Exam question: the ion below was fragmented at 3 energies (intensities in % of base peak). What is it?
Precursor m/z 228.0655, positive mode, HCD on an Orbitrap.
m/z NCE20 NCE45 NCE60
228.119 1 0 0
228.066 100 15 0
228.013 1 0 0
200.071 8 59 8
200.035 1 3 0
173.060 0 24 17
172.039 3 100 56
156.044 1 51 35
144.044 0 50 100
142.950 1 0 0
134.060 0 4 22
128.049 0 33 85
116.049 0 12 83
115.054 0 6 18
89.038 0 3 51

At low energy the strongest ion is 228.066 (C13H10NO3+), but at high energy 144.044 (C9H6NO+) outgrows it.
Ionization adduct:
[M+H-H2O]+
Major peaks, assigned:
200.071 C12H10NO2+, 172.039 C10H6NO2+, 156.044 C10H6NO+, 144.044 C9H6NO+, 128.049 C9H6N+, 89.038 C7H5+
Empirical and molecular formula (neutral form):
C13H11NO4
SMILES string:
c1[nH]cc(C(=O)O)c1-c1ccc2c(c1)OCCO2
